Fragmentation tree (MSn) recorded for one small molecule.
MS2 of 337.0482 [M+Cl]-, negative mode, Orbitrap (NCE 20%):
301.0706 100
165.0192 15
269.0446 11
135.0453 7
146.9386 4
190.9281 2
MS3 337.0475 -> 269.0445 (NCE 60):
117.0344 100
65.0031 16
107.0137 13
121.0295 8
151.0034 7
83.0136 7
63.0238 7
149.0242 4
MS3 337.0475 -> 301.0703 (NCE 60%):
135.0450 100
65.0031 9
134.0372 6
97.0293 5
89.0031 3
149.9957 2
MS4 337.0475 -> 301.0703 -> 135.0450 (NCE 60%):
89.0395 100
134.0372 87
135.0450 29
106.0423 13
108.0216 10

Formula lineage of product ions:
C16H14ClO6- -(CH5ClO)-> C15H9O5-
C16H14ClO6- -(ClH)-> C16H13O6- -(C8H6O4)-> C8H7O2-
formula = C16H14O6
class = Phenylpropanoids and polyketides > Flavonoids > O-methylated flavonoids
np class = Shikimates and Phenylpropanoids > Flavonoids
name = Blumeatin
smiles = COc1cc(O)c2c(c1)OC(c1cc(O)cc(O)c1)CC2=O
